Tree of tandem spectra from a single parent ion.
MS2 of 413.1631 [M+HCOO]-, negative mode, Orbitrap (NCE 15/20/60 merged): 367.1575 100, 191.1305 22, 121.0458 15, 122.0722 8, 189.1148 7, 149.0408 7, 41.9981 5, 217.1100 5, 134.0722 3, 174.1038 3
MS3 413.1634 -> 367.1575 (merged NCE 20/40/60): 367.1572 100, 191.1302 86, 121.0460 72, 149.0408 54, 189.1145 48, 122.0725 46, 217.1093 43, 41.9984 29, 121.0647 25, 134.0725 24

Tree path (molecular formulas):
C21H22FN4O4- -(CH2O2)-> C20H20FN4O2-
Formula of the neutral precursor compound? C20H21FN4O2. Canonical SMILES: Cc1c(C(=O)N2CCCC(c3n[nH]c(C4CC4)n3)C2)oc2ccc(F)cc12.
